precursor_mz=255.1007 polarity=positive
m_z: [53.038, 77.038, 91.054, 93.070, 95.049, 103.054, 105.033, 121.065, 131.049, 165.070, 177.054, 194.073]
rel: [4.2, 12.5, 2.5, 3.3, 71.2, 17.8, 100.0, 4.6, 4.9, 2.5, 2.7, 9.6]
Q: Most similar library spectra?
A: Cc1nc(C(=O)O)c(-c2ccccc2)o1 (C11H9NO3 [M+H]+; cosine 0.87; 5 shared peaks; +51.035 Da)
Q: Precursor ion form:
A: [M+H]+
Q: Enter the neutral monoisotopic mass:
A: 254.0943
Q: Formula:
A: C16H14O3
Q: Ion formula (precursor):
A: C16H15O3+
Q: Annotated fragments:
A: 105.033 C7H5O+, 103.054 C8H7+, 77.038 C6H5+
Q: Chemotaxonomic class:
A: Benzophenones
Q: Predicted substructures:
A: carboxylic acid; ketone; benzene ring
Q: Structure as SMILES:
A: C(=O)(c1ccccc1)c1cccc(C(C)C(=O)O)c1
Q: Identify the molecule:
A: Dexketoprofen
Q: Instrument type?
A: Orbitrap ID-X
Q: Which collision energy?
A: 60% (normalized)
